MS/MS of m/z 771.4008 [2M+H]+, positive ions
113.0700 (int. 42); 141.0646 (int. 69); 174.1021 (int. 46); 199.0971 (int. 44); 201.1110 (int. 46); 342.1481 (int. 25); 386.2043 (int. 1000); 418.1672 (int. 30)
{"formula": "C17H23N9O2", "fragments": "386.2043 C17H24N9O2+, 174.1021 C10H12N3+, 141.0646 C6H9N2O2+", "smiles": "O=C(CN1CCCNC1=O)NC12CCCC1N(c1nccn3nnnc13)CC2", "instrument": "Bruker timsTOF Pro 2", "collision_energy": "stepped 20/40/60 eV", "ccs": "251.7"}
